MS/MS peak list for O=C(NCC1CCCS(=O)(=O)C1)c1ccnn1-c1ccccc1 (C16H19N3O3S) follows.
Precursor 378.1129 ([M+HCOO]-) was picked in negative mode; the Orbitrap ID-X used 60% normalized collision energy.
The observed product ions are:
peak_list = {116.0501: 100, 44.9978: 9, 41.9981: (8, "CNO-")}
